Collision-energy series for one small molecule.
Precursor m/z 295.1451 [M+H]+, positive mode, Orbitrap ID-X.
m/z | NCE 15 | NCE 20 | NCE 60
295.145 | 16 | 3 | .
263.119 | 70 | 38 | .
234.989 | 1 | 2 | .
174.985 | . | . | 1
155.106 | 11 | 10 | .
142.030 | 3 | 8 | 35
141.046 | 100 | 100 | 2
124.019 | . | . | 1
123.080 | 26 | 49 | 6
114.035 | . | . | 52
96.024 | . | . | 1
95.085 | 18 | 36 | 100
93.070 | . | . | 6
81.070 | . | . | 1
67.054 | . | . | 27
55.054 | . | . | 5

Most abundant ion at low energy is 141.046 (C6H6FN2O+); at high energy it is 95.085 (C7H11+).
fragments: 263.119 C14H16FN2O2+, 155.106 C9H15O2+, 141.046 C6H6FN2O+, 123.080 C8H11O+, 95.085 C7H11+, 67.054 C5H7+
formula: C15H19FN2O3
smiles: COC(=O)C1CCCCC1(C)NC(=O)c1ccc(F)cn1
